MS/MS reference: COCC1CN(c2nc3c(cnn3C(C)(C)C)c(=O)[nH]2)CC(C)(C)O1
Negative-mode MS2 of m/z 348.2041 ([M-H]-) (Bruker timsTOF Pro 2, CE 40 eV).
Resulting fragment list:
<mz_array>151.026 202.074 204.090 207.090 218.105 244.120 260.153 274.167</mz_array>
<intensity_array>33.9 32.4 30.4 77.4 37.4 39.9 100.0 60.8</intensity_array>
Collision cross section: 191.5
